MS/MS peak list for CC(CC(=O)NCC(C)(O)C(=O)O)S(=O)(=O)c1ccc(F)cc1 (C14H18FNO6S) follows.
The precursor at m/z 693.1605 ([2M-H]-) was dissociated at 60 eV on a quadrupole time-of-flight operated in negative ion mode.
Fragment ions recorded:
- 95.0297 ... 6 C6H4F-
- 118.0506 ... 5 C4H8NO3-
- 140.0716 ... 4 C7H10NO2-
- 158.9919 ... 100 C6H4FO2S-
- 186.0772 ... 53 C8H12NO4-
- 346.0766 ... 5 C14H17FNO6S-
